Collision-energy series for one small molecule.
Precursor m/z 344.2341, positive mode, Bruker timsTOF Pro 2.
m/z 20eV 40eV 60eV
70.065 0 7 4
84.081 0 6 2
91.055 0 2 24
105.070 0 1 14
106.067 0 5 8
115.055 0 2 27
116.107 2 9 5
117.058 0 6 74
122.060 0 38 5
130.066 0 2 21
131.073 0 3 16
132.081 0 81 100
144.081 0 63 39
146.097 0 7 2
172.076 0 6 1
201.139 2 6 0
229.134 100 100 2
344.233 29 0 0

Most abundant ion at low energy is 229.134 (C14H17N2O+); at high energy it is 132.081 (C9H10N+).
Which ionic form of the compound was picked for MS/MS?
[M+H]+
MolecularFormula:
C20H29N3O2
Structure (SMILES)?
N1(CC=C)CCC(Nc2ccccc2CN2CCC(CO)CC2)C1=O
